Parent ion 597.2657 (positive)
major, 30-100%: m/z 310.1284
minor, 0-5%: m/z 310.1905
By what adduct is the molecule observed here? [2M+Na]+. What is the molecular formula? C14H17N5O2. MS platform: Bruker timsTOF Pro 2. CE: 20 eV. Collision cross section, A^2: 242.7.
